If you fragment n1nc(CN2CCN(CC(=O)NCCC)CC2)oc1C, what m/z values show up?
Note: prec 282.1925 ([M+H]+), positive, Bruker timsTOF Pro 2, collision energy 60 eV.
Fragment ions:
Big peaks [>30%]: 111.092 [C6H11N2+], 98.084 [C5H10N2+], 97.076 [C5H9N2+], 83.061 [C4H7N2+] | Mid-size peaks [5-30%]: 96.069 [C5H8N2+], 82.066 [C5H8N+] | Small peaks [<5%]: 95.061 [C5H7N2+], 70.066 [C4H8N+]
